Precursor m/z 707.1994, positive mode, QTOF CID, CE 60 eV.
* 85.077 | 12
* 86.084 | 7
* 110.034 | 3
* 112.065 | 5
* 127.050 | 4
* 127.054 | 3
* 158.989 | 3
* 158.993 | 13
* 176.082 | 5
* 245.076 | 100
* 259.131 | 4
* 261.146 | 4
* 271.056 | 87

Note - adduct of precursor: [2M+H]+. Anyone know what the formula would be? C14H16FN5O3S. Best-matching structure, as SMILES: C(=O)(Nc1cn[nH]c1)N1CCN(S(=O)(=O)c2ccc(F)cc2)CC1.
